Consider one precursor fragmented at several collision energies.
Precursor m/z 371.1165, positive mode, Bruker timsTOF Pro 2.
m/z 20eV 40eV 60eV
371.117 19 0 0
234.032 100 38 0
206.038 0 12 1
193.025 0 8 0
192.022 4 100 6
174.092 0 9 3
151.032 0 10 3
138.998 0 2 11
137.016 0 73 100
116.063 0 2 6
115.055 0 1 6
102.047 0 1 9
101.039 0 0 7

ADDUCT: [M+H]+
FRAGMENTS: 234.032 C12H9ClNO2+; 206.038 C11H9ClNO+; 192.022 C10H7ClNO+
FORMULA: C20H19ClN2O3
SMILES: COCc1ccc(NC(=O)CCc2ncc(-c3ccccc3Cl)o2)cc1
NAME: 3-[5-(2-chlorophenyl)-1,3-oxazol-2-yl]-N-[4-(methoxymethyl)phenyl]propanamide
